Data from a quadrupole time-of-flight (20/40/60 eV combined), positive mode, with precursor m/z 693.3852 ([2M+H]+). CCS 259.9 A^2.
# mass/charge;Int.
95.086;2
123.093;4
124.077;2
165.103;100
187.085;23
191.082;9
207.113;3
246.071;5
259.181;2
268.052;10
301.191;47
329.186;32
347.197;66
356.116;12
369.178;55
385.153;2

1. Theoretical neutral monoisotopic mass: 346.1893
2. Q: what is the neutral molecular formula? C19H26N2O4
3. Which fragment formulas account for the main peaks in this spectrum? 347.197 C19H27N2O4+, 329.186 C19H25N2O3+, 301.191 C18H25N2O2+, 191.082 C10H11N2O2+, 187.085 C11H11N2O+, 165.103 C9H13N2O+, 123.093 C7H11N2+
4. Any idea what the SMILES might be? CC(=O)Nc1cc(NC(=O)CC2(C(=O)O)CCCCCC2)ccc1C
